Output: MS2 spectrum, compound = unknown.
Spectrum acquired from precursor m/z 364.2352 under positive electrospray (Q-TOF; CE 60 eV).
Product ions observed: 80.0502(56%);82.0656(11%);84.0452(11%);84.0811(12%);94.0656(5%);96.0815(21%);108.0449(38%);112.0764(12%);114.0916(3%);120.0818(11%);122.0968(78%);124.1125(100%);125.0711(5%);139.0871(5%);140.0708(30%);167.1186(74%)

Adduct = [M+H]+
Neutral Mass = 363.2270
Precursor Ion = C18H30N5O3+
Diagnostic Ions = 84.0811 = tetrahydropyridinium (piperidine type)
Formula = C18H29N5O3
Smiles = C1(OC)CC(c2nc(C)no2)N(CC(=O)NC2CCN(C3CC3)CC2)C1
